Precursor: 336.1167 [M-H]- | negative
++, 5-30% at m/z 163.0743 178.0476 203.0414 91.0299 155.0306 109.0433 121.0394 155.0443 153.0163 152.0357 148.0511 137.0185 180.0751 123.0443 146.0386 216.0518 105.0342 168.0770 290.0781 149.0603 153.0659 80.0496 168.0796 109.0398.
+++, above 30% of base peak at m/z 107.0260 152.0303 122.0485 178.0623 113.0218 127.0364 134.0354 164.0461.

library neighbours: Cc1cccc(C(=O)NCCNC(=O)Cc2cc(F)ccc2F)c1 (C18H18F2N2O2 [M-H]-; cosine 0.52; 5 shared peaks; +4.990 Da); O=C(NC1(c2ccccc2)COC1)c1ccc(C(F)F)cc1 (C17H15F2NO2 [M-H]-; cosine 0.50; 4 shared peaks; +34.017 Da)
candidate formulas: C16H17F2N3O3 (+0.5 ppm), C20H20NO2P (+2.4 ppm), C10H19F4N3O5 (-6.3 ppm), C9H20FN9S2 (-8.1 ppm); 60 CHNOPSFCl formulas within 10 ppm
formula: C16H17F2N3O3
precursor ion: C16H16F2N3O3-
groups: methoxy; benzene ring; morpholine; pyrimidine; aryl fluoride
smiles: COCc1nc(O)cc(N2CCOC(c3ccc(F)c(F)c3)C2)n1
instrument: Bruker timsTOF Pro 2
collision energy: 60 eV
ccs: 181.2
